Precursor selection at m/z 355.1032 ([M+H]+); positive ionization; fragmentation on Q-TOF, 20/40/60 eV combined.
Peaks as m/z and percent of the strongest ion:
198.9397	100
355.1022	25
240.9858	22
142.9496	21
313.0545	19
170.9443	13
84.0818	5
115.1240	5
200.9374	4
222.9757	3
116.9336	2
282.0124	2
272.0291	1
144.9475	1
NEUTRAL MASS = 354.0943
PRECURSOR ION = C16H24BrN2O2+
FRAGMENTS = 313.0545 C13H18BrN2O2+; 240.9858 C10H10BrO2+; 198.9397 C7H4BrO2+; 170.9443 C6H4BrO+; 142.9496 C5H4Br+; 115.1240 C6H15N2+; 84.0818 C5H10N+
NEUTRAL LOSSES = C3H6 (propene) to 313.0545
DIAGNOSTIC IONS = 84.0818 = tetrahydropyridinium (piperidine type)
FORMULA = C16H23BrN2O2
RDBE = 6
GROUPS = amide, secondary amine, benzene ring, piperidine, aryl bromide
SMILES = CNC1CCN(C(=O)c2ccc(Br)cc2OC(C)C)CC1
